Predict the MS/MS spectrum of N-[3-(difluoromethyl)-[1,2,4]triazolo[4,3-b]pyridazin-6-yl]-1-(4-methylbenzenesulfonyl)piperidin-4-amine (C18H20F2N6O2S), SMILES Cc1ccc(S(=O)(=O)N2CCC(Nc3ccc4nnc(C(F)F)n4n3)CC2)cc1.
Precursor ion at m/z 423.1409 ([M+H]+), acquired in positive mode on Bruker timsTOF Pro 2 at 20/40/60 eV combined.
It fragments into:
mz,intensity,formula
80.0503,6,
82.0658,3,C5H8N+
91.0548,19,
155.0165,15,
166.0528,5,C6H5FN5+
171.0482,6,C6H5F2N4+
184.0442,4,C6H4F2N5+
186.0590,17,C6H6F2N5+
212.0748,6,C8H8F2N5+
236.0757,4,C10H8F2N5+
267.1175,3,
423.1430,100,C18H21F2N6O2S+
Collision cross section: 199.3
